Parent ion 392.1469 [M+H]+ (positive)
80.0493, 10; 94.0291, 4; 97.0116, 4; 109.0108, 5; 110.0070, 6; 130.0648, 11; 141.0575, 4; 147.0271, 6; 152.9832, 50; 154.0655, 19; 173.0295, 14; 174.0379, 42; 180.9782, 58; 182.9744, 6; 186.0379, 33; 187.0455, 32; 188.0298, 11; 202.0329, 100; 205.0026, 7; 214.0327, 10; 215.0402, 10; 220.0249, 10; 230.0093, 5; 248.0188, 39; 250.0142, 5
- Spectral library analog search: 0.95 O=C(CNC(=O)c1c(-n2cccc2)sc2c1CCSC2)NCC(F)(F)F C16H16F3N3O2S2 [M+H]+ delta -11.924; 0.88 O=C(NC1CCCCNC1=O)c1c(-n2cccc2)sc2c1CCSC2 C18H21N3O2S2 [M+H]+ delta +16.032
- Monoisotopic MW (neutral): 391.1388
- Which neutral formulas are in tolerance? C19H22F5NS (+0.8 ppm), C14H20F3N7OS (-1.5 ppm), C19H25N3O2S2 (+2.1 ppm), C14H17F4N7O2 (+4.2 ppm), C16H26ClF4NOS (+9.3 ppm); 119 CHNOPSFCl formulas within 10 ppm
- Based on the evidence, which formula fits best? C19H25N3O2S2
- Key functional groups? amide, thioether, thiophene
- Annotated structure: CN(CC(=O)NC(C)(C)C)C(=O)c1c(-n2cccc2)sc2c1CCSC2
- Compound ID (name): N-tert-butyl-2-{N-methyl-1-[2-(1H-pyrrol-1-yl)-4H,5H,7H-thieno[2,3-c]thiopyran-3-yl]formamido}acetamide
- MS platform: Bruker timsTOF Pro 2
- Energy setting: 60 eV
- Collision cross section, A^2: 196.3
